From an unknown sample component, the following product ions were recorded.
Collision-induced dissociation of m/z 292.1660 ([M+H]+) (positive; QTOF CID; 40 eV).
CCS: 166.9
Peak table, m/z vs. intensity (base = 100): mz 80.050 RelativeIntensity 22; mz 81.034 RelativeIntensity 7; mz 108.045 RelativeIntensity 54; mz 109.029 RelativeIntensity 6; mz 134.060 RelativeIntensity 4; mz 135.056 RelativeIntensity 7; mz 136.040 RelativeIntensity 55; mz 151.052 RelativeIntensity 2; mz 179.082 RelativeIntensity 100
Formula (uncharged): C15H21N3O3. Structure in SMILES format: CC(C)CC1C(=O)NCCN1C(=O)c1ocnc1C1CC1.
